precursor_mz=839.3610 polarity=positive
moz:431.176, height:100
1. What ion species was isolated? [2M+Na]+
2. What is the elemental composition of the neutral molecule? C21H26F2N2O4
3. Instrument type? Bruker timsTOF Pro 2
4. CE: stepped 20/40/60 eV
5. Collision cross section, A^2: 276.5
